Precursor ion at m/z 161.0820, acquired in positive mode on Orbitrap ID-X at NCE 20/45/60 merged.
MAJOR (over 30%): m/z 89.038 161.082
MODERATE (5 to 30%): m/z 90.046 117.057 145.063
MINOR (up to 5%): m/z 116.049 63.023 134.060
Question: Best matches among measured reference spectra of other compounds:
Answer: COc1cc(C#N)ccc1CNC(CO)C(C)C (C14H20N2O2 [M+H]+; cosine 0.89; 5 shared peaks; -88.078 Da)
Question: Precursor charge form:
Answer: [M+H]+
Question: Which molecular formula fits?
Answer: C8H8N4
Question: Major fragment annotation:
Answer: 145.063 C8H7N3+
Question: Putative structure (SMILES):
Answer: NNc1nncc2ccccc12
Question: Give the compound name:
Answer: hydralazine
Question: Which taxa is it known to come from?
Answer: Achillea pseudopectinata, Achillea odorata
